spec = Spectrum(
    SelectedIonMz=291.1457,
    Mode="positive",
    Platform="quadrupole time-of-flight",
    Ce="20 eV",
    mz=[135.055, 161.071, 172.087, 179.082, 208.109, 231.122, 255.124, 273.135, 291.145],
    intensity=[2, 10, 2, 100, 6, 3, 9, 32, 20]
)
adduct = [M+H]+
neutral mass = 290.1379
candidate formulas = C14H18N4O3 (+1.8 ppm), C8H20F2N4O5 (-6.0 ppm), C14H21ClF2N2 (+7.9 ppm); 18 CHNOPSFCl formulas within 10 ppm
formula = C14H18N4O3
neutral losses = H2O (water) to 273.135; H4O2 (two waters) to 255.124
smiles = Cc1cc(CNC(=O)c2n[nH]c3c2CC(C)OC3C)no1
